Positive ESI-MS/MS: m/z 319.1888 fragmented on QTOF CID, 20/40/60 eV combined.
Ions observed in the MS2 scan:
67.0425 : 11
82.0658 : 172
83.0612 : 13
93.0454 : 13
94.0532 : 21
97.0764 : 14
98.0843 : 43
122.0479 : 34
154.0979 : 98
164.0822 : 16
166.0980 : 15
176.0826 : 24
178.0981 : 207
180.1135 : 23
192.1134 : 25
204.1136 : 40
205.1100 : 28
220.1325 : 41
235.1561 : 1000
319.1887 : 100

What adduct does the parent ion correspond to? [M+H]+. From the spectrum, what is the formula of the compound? C15H22N6O2. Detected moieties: methoxy; tertiary amine; aniline nitrogen; piperazine; pyrimidine. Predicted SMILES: COc1nc(C)nc(N2CCN(C)C(c3nc(C)no3)C2)c1C.
